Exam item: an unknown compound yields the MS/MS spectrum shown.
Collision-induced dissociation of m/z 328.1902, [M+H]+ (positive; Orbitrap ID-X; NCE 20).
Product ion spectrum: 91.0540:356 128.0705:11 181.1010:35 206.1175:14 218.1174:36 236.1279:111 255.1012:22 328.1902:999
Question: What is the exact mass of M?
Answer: 327.1834
Question: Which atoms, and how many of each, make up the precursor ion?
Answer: C20H26NO3+
Question: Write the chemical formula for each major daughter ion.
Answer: 236.1279 C13H18NO3+, 218.1174 C13H16NO2+, 91.0540 C7H7+
Question: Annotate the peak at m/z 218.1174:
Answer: C13H16NO2+
Question: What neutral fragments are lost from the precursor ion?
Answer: C7H8 (toluene) to 236.1279
Question: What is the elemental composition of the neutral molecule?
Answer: C20H25NO3
Question: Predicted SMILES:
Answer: OCC1CN(Cc2ccccc2)CC(COCc2ccccc2)O1
